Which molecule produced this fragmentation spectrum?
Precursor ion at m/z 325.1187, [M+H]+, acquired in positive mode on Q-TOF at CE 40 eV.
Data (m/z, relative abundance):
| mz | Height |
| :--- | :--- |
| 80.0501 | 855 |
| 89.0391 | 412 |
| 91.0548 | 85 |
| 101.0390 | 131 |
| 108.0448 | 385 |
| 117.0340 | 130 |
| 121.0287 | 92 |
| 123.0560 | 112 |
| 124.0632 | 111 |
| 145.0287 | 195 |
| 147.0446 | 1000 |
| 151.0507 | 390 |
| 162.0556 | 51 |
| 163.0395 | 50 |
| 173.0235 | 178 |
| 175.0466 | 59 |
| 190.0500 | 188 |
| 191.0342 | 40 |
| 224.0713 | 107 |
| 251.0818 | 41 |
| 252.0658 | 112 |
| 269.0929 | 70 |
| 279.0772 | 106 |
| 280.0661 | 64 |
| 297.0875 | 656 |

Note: [M+H]+ assumed; M = 325.1187 - 1.0073 = 324.1114 Da.
How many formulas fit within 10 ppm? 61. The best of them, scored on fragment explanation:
C18H16N2O4 +1.3 ppm, 98%
C13H17ClN6O2 +3.9 ppm, 98%
C12H17N6O3P +4.5 ppm, 98%
C11H13FN8O3 +6.0 ppm, 97%
Result: C18H16N2O4 (+1.3 ppm, RDBE 12). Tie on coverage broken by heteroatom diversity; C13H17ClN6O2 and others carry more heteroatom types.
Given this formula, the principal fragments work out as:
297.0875 C16H13N2O4+, loss of ethylene (C2H4)
151.0507 C7H7N2O2+, loss of C11H10O2
147.0446 C9H7O2+, loss of C9H10N2O2
108.0448 C6H6NO+, loss of C12H11NO3
80.0501 C5H6N+, loss of C13H11NO4
Annotated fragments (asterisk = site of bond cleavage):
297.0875 *Oc1cc(CNC(=O)c2cc(=O)c3ccccc3o2)ccn1
151.0507 *Oc1cc(CNC(*)=O)ccn1
147.0446 *c1cc(=O)c2ccccc2o1
80.0501 *c1ccnc(*)c1
We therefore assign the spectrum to CCOc1cc(CNC(=O)c2cc(=O)c3ccccc3o2)ccn1, a compound of formula C18H16N2O4.
